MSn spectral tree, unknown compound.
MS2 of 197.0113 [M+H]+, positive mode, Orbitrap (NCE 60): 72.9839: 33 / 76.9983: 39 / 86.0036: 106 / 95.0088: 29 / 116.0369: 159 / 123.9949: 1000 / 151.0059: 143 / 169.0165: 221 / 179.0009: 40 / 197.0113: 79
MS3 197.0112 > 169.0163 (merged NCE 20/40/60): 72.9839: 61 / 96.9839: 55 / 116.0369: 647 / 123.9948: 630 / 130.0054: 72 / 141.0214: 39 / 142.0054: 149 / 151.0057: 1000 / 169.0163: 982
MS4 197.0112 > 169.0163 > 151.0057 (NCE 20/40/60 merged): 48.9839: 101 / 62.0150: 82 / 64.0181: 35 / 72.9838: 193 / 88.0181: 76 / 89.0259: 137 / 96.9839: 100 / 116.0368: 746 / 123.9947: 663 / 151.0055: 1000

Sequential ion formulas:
C8H6ClN2O2+ -(CO)-> C7H6ClN2O+ -(H2O)-> C7H4ClN2+
Which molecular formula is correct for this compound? C8H5ClN2O2
Proposed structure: O=C(O)c1ncn2cc(Cl)ccc12
